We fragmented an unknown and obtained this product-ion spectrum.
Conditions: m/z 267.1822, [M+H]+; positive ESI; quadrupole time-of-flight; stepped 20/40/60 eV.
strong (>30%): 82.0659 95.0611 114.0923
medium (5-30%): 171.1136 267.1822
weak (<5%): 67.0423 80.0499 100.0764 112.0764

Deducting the [M+H]+ adduct from the precursor gives 267.1822 - 1.0073 = 266.1749 Da.
A 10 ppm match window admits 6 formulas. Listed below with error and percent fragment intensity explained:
C10H23FN4O3 -1.9 ppm, 68%
C13H22N4O2 +2.4 ppm, 100%
C11H27N2O3P -3.8 ppm, 29%
C12H26O6 +7.5 ppm, 0%
Top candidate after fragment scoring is C13H22N4O2 at +2.4 ppm with RDBE 5.
Proposed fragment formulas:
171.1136 C8H15N2O2+, loss of C5H8N2
114.0923 C6H12NO+, loss of C7H11N3O
112.0764 C6H10NO+, loss of C7H13N3O
95.0611 C5H7N2+, loss of C8H16N2O2
82.0659 C5H8N+, loss of C8H15N3O2
Cleaved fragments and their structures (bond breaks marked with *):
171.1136 *N(C)C(=O)C1CC(OC)CN1C
114.0923 *C1CC(OC)CN1C
112.0764 *C1CC(OC)CN1C
95.0611 *Cc1cnn(C)c1
Thus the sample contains (2S,4S)-4-methoxy-N,1-dimethyl-N-[(1-methyl-1H-pyrazol-4-yl)methyl]pyrrolidine-2-carboxamide (C13H22N4O2), drawn as COC1CC(C(=O)N(C)Cc2cnn(C)c2)N(C)C1.
